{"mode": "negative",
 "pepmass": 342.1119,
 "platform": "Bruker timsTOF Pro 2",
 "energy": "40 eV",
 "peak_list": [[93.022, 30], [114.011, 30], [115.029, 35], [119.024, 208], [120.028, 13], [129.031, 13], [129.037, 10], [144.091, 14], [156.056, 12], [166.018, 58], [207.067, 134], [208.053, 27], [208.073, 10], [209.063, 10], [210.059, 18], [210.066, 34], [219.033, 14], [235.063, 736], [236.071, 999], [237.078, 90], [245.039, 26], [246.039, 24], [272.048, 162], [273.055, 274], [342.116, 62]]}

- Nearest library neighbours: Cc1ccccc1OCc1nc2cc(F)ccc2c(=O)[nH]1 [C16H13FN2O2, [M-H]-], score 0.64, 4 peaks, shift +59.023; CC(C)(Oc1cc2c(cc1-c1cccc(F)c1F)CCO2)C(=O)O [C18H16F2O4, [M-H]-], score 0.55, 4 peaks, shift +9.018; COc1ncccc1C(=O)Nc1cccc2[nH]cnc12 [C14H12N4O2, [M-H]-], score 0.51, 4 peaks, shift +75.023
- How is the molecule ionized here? [M-H]-
- Uncharged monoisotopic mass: 343.1200
- Empirical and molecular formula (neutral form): C17H18ClN5O
- Formula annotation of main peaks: 273.055 C13H10ClN4O-; 272.048 C13H9ClN4O-; 235.063 C13H7N4O-; 207.067 C12H7N4-; 119.024 C6H3N2O-
- Identify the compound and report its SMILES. Cc1c(Cl)cnc(NCc2cc(OC3CCNC3)ccn2)c1C#N
